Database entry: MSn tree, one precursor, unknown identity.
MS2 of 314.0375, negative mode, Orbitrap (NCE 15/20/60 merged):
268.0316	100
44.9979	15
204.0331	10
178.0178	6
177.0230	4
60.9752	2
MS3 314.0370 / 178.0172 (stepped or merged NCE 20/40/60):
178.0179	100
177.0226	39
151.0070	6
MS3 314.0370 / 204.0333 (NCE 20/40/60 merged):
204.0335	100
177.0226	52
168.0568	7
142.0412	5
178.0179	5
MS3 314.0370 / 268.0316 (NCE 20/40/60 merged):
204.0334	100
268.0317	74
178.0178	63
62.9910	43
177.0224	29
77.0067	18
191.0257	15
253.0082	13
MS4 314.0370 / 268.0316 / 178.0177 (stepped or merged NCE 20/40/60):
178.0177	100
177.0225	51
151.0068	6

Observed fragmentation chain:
C12H13ClN3O3S-, minus C4H8O3S gives C8H5ClN3-
C12H13ClN3O3S-, minus C2H6O3S gives C10H7ClN3-
C12H13ClN3O3S-, minus CH2O2 gives C11H11ClN3OS-, minus C3H6OS gives C8H5ClN3-
ADDUCT	[M+HCOO]-
FORMULA	C11H12ClN3OS
SMILES	C[S+]([O-])CCNc1ccc2cc(Cl)cnc2n1
